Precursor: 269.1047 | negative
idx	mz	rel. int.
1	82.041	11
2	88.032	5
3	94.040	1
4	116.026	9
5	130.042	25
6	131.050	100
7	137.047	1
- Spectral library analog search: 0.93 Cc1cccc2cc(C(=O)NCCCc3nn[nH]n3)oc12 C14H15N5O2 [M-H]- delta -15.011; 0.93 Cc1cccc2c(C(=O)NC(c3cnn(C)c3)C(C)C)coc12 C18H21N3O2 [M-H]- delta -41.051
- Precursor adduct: [M-H]-
- Candidate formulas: C14H14N4O2 (+1.1 ppm), C9H14F4N4O (+5.9 ppm), C8H19ClN4O4 (+9.2 ppm), C9H20FN2O4P (-9.2 ppm), C7H19N4O5P (+9.9 ppm); 23 CHNOPSFCl formulas within 10 ppm
- Formula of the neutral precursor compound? C14H14N4O2
- Proposed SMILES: Cc1ccc2oc(C(=O)NCCc3nnc[nH]3)cc2c1
- Which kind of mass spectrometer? Bruker timsTOF Pro 2
- Collision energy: 60 eV
- Collision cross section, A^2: 169.2
